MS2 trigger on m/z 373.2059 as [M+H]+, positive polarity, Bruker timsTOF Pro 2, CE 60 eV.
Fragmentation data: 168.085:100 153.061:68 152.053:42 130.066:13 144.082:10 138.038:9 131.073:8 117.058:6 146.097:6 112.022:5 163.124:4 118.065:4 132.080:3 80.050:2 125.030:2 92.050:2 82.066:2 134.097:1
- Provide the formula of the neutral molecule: C20H28N4OS
- Structure, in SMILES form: CC(NC(=O)N1CCC(c2ccncc2)CC1)c1nc(C(C)(C)C)cs1
